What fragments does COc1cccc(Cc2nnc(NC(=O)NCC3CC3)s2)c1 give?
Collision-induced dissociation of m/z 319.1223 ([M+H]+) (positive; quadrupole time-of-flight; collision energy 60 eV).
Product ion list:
m/z 75.003 16 | 77.040 13 C6H5+ | 78.048 6 C6H6+ | 85.971 5 | 91.056 51 C7H7+ | 106.042 6 | 114.013 33 C3H4N3S+ | 121.066 100 C8H9O+ | 132.045 7 | 137.007 3 | 138.014 7 | 147.069 7 | 152.028 4 | 165.025 9 | 178.044 4 C8H8N3S+ | 222.070 2 C10H12N3OS+
Collision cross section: 182.3
